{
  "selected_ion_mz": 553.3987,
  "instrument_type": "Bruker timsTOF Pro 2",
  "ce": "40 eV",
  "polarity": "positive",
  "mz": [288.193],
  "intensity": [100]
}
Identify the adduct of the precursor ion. [2M+Na]+. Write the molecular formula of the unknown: C16H27NO2. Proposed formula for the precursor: C32H54N2NaO4+.
